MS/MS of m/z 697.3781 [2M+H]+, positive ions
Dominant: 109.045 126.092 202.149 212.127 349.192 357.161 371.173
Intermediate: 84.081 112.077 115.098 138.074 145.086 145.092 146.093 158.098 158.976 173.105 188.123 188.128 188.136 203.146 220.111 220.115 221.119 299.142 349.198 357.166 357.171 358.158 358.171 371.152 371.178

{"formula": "C19H25FN2O3", "fragments": "349.192 C19H26FN2O3+; 212.127 C11H18NO3+; 126.092 C7H12NO+; 112.077 C6H10NO+; 109.045 C7H6F+; 84.081 C5H10N+", "smiles": "CC1(C(=O)N2CCCC(OCc3ccccc3F)C2)CCC(=O)NC1", "instrument": "Bruker timsTOF Pro 2", "collision_energy": "60 eV", "ccs": "252.0"}
